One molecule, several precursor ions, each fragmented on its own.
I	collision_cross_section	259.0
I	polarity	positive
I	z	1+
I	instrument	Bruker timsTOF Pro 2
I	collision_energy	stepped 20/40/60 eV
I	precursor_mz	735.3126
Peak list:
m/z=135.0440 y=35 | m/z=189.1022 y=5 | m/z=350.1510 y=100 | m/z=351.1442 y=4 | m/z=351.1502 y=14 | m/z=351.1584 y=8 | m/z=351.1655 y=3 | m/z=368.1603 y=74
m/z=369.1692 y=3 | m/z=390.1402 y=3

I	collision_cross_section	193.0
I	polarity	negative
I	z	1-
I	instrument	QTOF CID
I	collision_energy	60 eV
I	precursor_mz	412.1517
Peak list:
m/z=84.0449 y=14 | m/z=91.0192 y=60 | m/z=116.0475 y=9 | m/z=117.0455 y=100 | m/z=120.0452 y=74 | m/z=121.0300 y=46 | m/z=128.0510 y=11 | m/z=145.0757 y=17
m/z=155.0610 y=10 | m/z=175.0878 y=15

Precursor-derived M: 367.1527 from 735.3126 as [2M+H]+; 367.1535 from 412.1517 as [M+HCOO]-.
1. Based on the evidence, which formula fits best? C20H21N3O4
2. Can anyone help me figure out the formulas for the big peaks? from the [2M+H]+ precursor, 368.1603 C20H22N3O4+, 350.1510 C20H20N3O3+, 189.1022 C11H13N2O+, 135.0440 C8H7O2+
3. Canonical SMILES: O=C(CNc1ccccc1N1CCCC1=O)NCc1ccc2c(c1)OCO2
